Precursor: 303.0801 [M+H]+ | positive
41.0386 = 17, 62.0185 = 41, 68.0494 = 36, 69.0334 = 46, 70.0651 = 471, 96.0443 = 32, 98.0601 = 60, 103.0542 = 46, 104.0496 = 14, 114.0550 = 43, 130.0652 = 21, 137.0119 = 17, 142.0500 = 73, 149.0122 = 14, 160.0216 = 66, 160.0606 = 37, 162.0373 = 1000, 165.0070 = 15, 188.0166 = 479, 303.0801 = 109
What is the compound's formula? C15H14N2O3S. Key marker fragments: 70.0651 = pyrrolinium (proline/pyrrolidine immonium). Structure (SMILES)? O=C(O)C1CCN(C(=O)c2cc(-c3ccccc3)ns2)C1. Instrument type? Orbitrap ID-X. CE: 45% (normalized).
